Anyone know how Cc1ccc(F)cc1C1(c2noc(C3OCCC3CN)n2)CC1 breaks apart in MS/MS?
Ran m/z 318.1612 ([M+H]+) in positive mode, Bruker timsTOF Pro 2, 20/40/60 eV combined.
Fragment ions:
109.045	48
128.071	8
134.053	9
147.061	12
148.057	10
149.065	8
149.076	60
164.088	8
174.072	13
175.079	8
176.074	8
191.098	23
203.099	74
273.139	10
301.135	24
318.162	100
